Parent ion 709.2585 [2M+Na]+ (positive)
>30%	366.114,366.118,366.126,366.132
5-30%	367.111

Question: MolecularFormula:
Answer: C18H18FN3O3
Question: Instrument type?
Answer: Bruker timsTOF Pro 2
Question: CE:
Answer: 40 eV
Question: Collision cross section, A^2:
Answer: 241.8
